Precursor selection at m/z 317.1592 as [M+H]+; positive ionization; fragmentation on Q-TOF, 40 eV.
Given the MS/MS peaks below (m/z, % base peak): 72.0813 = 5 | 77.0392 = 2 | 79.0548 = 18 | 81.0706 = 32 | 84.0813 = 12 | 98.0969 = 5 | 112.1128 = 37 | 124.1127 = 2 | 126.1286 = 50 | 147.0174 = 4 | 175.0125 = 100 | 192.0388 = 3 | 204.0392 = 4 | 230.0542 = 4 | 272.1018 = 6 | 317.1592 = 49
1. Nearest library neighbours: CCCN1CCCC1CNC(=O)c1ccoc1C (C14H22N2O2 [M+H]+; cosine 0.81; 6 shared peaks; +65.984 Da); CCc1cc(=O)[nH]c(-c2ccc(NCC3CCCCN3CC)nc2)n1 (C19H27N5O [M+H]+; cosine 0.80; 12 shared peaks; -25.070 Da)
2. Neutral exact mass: 316.1511
3. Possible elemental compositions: C16H23ClF2N2 (+0.4 ppm), C14H19F3N4O (+2.6 ppm), C16H28O2S2 (-3.6 ppm), C19H24O2S (+7.0 ppm); 37 CHNOPSFCl formulas within 10 ppm
4. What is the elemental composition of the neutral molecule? C14H19F3N4O
5. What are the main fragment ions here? 175.0125 C6H2F3N2O+, 126.1286 C8H16N+, 112.1128 C7H14N+, 84.0813 C5H10N+, 81.0706 C6H9+
6. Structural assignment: CCN1CCCCC1CNC(=O)c1cnc(C(F)(F)F)nc1
